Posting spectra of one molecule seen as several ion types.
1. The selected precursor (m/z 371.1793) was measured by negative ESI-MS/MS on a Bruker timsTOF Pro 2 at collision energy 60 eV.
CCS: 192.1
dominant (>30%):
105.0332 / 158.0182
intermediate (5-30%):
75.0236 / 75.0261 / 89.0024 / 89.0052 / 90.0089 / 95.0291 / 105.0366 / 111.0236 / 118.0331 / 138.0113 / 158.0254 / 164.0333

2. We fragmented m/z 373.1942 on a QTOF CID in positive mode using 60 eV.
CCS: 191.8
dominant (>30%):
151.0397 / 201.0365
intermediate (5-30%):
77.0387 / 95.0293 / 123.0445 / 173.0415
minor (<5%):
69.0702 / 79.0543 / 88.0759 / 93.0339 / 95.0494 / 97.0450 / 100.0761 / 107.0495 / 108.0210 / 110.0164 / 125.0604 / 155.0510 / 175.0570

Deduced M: 372.1866 from 371.1793 as [M-H]-, 372.1869 from 373.1942 as [M+H]+.
1. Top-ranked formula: C18H26F2N2O4
2. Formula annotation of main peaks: from the [M+H]+ precursor, 201.0365 C9H7F2O3+; 173.0415 C8H7F2O2+; 123.0445 C7H7O2+; 79.0543 C6H7+; 77.0387 C6H5+
3. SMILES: COc1cc(C(=O)NCC(C(C)C)N2CCOCC2)ccc1OC(F)F
